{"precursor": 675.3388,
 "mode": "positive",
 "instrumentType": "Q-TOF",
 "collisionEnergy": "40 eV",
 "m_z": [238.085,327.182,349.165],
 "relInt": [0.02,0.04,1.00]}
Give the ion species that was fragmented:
[2M+Na]+
Determine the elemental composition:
C18H22N4O2
Annotate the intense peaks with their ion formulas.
349.165 C18H22N4NaO2+
Give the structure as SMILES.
Cc1cccc(N2CC(C(=O)Nc3[nH]nc(C)c3C)CC2=O)c1C
